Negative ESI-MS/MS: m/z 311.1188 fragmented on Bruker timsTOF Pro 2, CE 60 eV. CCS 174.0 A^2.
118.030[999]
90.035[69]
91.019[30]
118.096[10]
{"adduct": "[M-H]-", "candidate_formulas": "C13H20N4O3S (+1.5 ppm), C10H21FN4O4S (-2.2 ppm), C12H22ClFN2O4 (+2.8 ppm), C18H17FN2O2 (-4.3 ppm), C13H20F4N2S (-7.2 ppm); 40 CHNOPSFCl formulas within 10 ppm", "formula": "C18H17FN2O2", "fragments": "118.030 C7H4NO-; 91.019 C6H3O-; 90.035 C6H4N-", "smiles": "CC(Oc1cccc(C#N)c1)C(=O)NC(C)c1ccc(F)cc1"}
